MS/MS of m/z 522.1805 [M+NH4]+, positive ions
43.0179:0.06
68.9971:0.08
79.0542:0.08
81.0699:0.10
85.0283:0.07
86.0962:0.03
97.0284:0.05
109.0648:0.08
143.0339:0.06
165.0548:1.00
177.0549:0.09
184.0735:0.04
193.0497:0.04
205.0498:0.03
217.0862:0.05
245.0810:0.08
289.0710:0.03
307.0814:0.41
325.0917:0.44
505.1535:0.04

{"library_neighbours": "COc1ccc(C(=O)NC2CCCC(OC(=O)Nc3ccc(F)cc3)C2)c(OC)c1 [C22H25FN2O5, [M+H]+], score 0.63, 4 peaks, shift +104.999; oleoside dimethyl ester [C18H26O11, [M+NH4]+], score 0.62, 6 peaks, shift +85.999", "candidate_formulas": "C16H28F4O13 (+0.1 ppm), C21H28O14 (-2.4 ppm), C23H22F6N2O4 (-3.4 ppm), C22H23F2N6O4P (-3.9 ppm); 238 CHNOPSFCl formulas within 5 ppm", "formula": "C21H28O14", "rdbe": "8", "smiles": "Cc1c2cc(c(C(=O)O)c1C)OC1OC(C(O)C(O)C1O)C(O)C(O)C1OC(O2)C(O)C(O)C1O", "instrument": "Orbitrap ID-X, MSn scans merged into one pseudo-MS2", "collision_energy": "NCE 15/20/40/60 merged"}
